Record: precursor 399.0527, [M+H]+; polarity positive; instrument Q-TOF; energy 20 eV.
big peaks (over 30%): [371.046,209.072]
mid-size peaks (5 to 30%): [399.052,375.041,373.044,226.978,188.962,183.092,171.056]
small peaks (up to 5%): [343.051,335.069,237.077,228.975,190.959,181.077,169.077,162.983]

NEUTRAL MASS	398.0450
FORMULA	C18H12Cl2N6O
PRECURSOR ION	C18H13Cl2N6O+
NAME	N-(4,5-dichloropyridin-2-yl)-1-(isoquinolin-5-yl)-5-methyl-1H-1,2,3-triazole-4-carboxamide
SMILES	Cc1c(C(=O)Nc2cc(Cl)c(Cl)cn2)nnn1-c1cccc2cnccc12
